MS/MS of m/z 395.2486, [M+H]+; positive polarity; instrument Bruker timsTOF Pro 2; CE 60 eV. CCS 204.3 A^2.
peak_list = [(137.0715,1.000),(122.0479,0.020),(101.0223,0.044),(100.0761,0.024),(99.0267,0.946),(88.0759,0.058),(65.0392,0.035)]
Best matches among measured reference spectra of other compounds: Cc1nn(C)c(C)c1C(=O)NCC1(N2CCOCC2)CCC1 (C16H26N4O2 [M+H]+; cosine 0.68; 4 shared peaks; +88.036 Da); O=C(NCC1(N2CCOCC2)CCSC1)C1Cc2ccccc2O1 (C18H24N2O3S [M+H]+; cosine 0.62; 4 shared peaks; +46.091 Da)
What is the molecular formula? C20H34N4O2S
Major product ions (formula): 137.0715 C7H9N2O+, 99.0267 C5H7S+, 88.0759 C4H10NO+
Which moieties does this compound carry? amide; tertiary amine; thioether; morpholine; pyrazole
Can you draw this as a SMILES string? CC(C)c1cc(C(=O)NCC2(N3CCOCC3)CCSC2)nn1C(C)(C)C
